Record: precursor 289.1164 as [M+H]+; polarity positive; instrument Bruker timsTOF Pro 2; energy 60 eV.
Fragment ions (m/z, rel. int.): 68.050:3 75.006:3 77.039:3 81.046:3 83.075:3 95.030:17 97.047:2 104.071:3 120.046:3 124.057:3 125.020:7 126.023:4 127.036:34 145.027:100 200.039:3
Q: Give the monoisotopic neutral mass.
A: 288.1086
Q: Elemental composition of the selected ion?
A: C13H16F3N2O2+
Q: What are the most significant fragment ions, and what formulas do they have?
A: 145.027 C9H5O2+; 125.020 C7H3F2+; 77.039 C6H5+
Q: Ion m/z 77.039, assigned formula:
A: C6H5+
Q: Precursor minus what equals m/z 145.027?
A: C4H11F3N2
Q: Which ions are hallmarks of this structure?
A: 77.039 = phenyl
Q: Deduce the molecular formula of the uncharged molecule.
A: C13H15F3N2O2
Q: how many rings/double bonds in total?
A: 6
Q: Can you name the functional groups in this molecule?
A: amide; primary amine; benzene ring; pyrrolidine; trifluoromethyl
Q: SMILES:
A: NC1CCN(C(=O)COc2cccc(C(F)(F)F)c2)C1
